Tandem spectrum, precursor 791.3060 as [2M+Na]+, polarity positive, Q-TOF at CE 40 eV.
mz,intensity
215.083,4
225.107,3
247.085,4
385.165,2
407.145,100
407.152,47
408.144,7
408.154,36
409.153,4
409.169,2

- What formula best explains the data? C23H20N4O2
- Detected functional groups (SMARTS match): amide, benzene ring, pyridine, pyrimidine
- Propose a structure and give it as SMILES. Cc1cccc2c(=O)n(CCC(=O)Nc3ccc(-c4ccccc4)cn3)cnc12
